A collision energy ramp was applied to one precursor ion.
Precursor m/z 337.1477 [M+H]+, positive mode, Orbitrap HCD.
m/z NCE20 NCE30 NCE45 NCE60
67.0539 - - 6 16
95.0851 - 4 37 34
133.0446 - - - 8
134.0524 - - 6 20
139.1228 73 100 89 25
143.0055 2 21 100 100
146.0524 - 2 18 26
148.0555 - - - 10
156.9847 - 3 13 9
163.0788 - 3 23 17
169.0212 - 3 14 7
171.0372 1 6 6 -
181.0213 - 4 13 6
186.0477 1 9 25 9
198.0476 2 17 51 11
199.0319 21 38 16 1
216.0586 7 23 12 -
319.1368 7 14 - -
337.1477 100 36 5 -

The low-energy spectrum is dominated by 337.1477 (C18H23ClFN2O+), the high-energy spectrum by 143.0055 (C7H5ClF+).
fragments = 319.1368 C18H21ClFN2+, 216.0586 C10H12ClFNO+, 199.0319 C10H9ClFO+, 198.0476 C10H10ClFN+, 186.0477 C9H10ClFN+, 181.0213 C10H7ClF+, 169.0212 C9H7ClF+, 163.0788 C10H10FN+
formula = C18H22ClFN2O
smiles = CC1(C#N)CCC(NC2CCOC2c2ccc(Cl)c(F)c2)CC1
